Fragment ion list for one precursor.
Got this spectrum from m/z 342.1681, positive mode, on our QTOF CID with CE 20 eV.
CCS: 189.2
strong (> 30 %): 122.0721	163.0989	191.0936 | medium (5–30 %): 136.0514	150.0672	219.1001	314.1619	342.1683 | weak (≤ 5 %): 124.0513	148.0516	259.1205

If [M+H]+ is correct, the neutral compound is 342.1681 - 1.0073 = 341.1608 Da.
Of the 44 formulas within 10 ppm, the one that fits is C16H19N7O2 (+2.3 ppm, RDBE 11).
Major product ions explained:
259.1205 C13H15N4O2+, loss of C3H5N3
219.1001 C9H11N6O+, loss of C7H9NO
136.0514 C6H6N3O+, loss of C10H14N4O
124.0513 C5H6N3O+, loss of C11H14N4O
122.0721 C6H8N3+, loss of C10H12N4O2
Give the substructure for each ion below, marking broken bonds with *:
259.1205 *CNc1[nH]nc(C)c1C(=O)Nc1ccccc1OC
219.1001 *C(=O)c1c(C)n[nH]c1NCc1cnnn1C
136.0514 *CNc1[nH]nc(C)c1C(*)=O
ID: COc1ccccc1NC(=O)c1c(C)n[nH]c1NCc1cnnn1C  FORMULA: C16H19N7O2
